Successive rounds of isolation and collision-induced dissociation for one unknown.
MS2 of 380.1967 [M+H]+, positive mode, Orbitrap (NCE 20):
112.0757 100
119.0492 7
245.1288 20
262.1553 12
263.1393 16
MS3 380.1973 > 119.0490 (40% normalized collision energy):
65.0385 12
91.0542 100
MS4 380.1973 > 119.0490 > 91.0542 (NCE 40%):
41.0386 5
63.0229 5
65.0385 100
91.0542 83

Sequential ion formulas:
C22H26N3O3+ -(C14H19N3O2)-> C8H7O+ -(CO)-> C7H7+
1. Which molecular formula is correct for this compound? C22H25N3O3
2. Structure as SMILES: O=C(NCc1ccccc1)C1CCN(C(=O)NC2COc3ccccc32)CC1
